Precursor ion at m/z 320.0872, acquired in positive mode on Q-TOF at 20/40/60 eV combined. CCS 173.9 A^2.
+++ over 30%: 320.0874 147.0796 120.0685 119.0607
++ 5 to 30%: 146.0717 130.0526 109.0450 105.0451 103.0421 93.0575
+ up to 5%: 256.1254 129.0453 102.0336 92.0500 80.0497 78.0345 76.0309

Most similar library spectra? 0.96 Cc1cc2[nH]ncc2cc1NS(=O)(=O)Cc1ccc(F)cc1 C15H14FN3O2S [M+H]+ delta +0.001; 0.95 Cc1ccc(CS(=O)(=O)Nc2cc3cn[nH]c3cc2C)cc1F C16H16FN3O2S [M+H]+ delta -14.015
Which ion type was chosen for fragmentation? [M+H]+
Formula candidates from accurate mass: C9H13F4N3O5 (+2.5 ppm), C15H14FN3O2S (+2.7 ppm), C13H22NO2PS2 (-9.5 ppm); 66 CHNOPSFCl formulas within 10 ppm
Proposed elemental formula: C15H14FN3O2S
SMILES: Cc1cc2[nH]ncc2cc1NS(=O)(=O)Cc1cccc(F)c1
